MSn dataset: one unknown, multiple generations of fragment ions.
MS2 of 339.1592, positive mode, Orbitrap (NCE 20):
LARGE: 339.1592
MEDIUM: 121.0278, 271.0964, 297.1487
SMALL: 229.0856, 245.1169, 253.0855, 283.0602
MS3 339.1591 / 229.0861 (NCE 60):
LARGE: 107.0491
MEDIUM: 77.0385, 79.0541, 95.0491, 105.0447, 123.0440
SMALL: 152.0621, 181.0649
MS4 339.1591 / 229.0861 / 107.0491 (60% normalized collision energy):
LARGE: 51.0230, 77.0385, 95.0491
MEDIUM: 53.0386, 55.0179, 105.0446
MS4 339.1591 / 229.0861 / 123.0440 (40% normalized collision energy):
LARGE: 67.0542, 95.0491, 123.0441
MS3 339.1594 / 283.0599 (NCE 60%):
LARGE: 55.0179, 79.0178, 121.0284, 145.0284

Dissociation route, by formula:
C21H23O4+, minus C7H10O gives C14H13O3+, minus C7H6O2 gives C7H7O+
C21H23O4+, minus C7H10O gives C14H13O3+, minus C7H6O gives C7H7O2+
Which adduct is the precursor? [M+H]+. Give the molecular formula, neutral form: C21H22O4. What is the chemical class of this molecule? Linear 1,3-diarylpropanoids / Chalcones and dihydrochalcones. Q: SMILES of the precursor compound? C=CC(C)(C)c1cc(C=CC(=O)c2ccc(OC)cc2)c(O)cc1O.
